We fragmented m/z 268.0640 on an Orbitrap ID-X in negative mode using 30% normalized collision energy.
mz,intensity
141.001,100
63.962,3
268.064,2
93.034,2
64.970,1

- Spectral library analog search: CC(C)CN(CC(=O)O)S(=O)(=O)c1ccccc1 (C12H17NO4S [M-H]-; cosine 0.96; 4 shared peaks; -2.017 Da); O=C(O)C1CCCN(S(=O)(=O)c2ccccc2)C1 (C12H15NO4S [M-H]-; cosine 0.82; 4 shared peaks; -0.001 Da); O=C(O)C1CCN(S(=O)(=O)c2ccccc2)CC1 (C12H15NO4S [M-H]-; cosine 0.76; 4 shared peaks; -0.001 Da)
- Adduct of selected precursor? [M-H]-
- Best-fit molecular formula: C12H15NO4S
- Structure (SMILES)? O=C(O)C1CCCCN1S(=O)(=O)c1ccccc1
